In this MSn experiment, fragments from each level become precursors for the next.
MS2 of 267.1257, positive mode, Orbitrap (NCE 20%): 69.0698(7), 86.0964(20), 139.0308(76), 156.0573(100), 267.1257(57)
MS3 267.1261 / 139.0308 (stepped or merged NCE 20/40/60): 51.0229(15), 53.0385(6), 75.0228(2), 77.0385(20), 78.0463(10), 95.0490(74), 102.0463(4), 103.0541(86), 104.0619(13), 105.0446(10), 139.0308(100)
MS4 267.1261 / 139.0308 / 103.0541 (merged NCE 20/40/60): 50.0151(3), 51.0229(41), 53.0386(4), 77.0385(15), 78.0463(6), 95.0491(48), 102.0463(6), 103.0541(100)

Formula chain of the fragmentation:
C14H20ClN2O+, minus C6H12N2O gives C8H8Cl+, minus ClH gives C8H7+
adduct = [M+H]+
formula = C14H19ClN2O
smiles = N(CCc1cccc(Cl)c1)C(=O)NCC1CCC1
